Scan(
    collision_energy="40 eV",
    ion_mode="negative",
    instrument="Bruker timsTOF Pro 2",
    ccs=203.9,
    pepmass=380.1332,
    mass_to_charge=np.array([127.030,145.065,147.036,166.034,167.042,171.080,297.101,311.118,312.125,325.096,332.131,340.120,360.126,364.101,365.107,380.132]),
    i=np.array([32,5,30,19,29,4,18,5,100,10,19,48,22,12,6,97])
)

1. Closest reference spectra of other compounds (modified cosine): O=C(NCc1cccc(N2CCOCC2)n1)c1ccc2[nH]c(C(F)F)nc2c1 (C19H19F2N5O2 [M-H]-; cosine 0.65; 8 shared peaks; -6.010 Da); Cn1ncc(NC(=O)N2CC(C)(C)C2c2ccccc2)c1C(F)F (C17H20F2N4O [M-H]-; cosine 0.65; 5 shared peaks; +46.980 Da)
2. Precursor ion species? [M-H]-
3. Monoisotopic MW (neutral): 381.1401
4. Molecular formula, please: C20H17F2N5O
5. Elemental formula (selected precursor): C20H16F2N5O-
6. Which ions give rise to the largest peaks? 340.120 C20H14N5O-; 312.125 C19H14N5-; 127.030 C8H3N2-
7. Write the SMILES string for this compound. Cn1c(C2CC2)nc2cc(NC(=O)c3ccc4[nH]c(C(F)F)nc4c3)ccc21
